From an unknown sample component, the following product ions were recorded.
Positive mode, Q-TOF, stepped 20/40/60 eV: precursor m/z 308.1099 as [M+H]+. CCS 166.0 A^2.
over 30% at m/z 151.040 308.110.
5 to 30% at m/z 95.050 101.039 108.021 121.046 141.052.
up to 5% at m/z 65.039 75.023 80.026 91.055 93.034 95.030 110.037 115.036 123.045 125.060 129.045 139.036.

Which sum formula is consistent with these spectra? C16H15F2NO3
What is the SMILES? COc1ccc(C(=O)NCCc2cccc(F)c2F)c(O)c1
Name: N-[2-(2,3-difluorophenyl)ethyl]-2-hydroxy-4-methoxybenzamide
